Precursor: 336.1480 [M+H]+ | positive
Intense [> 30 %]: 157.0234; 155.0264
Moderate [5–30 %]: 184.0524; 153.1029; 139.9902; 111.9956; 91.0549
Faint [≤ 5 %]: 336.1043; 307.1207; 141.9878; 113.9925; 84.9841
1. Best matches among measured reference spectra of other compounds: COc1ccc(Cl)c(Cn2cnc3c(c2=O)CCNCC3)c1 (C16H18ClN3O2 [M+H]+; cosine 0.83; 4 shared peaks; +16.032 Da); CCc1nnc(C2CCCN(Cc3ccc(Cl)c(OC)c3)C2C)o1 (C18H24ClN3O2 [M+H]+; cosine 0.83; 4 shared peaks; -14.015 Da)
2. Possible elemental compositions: C17H22ClN3O2 (+2.0 ppm), C11H22F4N3O2P (+6.4 ppm), C12H20ClF2N7 (-8.8 ppm); 47 CHNOPSFCl formulas within 10 ppm
3. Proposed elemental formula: C17H22ClN3O2
4. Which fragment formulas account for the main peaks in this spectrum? 155.0264 C8H8ClO+, 153.1029 C8H13N2O+, 91.0549 C7H7+
5. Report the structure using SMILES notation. COc1ccc(CNCC2CCOC2c2cnn(C)c2)c(Cl)c1
6. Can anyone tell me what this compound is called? rac-[(2-chloro-4-methoxyphenyl)methyl]({[(2R,3S)-2-(1-methyl-1H-pyrazol-4-yl)oxolan-3-yl]methyl})amine
7. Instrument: Bruker timsTOF Pro 2
8. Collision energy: 20/40/60 eV combined
9. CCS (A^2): 178.1
